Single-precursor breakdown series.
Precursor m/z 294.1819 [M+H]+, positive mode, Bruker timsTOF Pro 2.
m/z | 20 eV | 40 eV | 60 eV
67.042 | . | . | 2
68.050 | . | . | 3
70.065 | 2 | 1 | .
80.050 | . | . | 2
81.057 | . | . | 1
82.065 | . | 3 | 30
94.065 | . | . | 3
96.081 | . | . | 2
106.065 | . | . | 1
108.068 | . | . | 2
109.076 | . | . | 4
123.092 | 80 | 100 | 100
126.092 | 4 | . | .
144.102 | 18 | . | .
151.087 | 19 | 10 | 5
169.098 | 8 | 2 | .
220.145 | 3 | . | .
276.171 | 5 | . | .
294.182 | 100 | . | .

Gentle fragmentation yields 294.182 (C15H24N3O3+) as the main ion, while stronger fragmentation makes 123.092 (C7H11N2+) the main ion.
Fragment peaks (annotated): 151.087 C8H11N2O+, 144.102 C7H14NO2+, 123.092 C7H11N2+, 82.065 C5H8N+. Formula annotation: C15H23N3O3. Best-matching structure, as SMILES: Cc1nn(C)c(C)c1CC(=O)N(CC(C)C(=O)O)C1CC1.
